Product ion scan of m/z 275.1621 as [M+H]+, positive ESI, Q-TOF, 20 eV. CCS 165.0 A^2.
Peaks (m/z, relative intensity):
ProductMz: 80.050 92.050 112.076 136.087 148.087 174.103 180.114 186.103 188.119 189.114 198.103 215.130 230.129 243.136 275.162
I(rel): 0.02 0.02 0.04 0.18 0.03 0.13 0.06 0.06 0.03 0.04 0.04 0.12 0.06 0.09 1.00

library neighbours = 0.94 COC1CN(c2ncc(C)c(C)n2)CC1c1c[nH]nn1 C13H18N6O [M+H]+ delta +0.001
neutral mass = 274.1542
formula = C13H18N6O
smiles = COC1CN(c2nc(C)cc(C)n2)CC1c1c[nH]nn1
